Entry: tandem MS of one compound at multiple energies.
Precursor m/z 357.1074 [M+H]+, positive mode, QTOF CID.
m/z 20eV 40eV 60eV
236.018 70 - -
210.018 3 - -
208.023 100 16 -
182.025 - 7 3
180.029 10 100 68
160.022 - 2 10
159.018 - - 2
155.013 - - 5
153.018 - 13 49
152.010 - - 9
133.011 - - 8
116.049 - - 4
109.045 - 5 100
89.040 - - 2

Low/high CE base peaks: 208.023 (C10H7FNOS+) / 109.045 (C7H6F+).
Formula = C19H17FN2O2S
Smiles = CCc1ccc(NC(=O)Cn2c(-c3cccc(F)c3)csc2=O)cc1
